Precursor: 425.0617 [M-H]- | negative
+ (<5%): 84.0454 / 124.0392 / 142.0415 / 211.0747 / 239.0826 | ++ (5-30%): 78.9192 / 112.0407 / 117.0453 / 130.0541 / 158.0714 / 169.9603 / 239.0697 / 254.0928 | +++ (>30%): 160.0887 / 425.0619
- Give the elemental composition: C20H19BrN4O2
- Best-matching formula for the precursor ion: C20H18BrN4O2-
- State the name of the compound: N-[(1H-1,3-benzodiazol-2-yl)methyl]-1-(3-bromophenyl)-N-methyl-5-oxopyrrolidine-3-carboxamide
- Tentative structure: CN(Cc1nc2ccccc2[nH]1)C(=O)C1CC(=O)N(c2cccc(Br)c2)C1
- Which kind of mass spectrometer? Bruker timsTOF Pro 2
- Collision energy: 20/40/60 eV combined
- CCS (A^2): 190.5
